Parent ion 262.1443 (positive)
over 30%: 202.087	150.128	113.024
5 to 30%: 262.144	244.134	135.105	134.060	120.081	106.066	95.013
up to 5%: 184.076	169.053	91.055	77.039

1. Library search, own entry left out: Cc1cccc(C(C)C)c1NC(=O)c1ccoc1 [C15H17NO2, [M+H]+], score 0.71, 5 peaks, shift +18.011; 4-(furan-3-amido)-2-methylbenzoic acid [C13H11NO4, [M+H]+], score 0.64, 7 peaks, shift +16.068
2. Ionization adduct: [M+H]+
3. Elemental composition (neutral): C15H19NO3
4. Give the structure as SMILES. CC(C)c1ccc(N(C)C(=O)C2(C(=O)O)CC2)cc1
5. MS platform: Bruker timsTOF Pro 2
6. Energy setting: 20/40/60 eV combined
7. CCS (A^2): 241.6
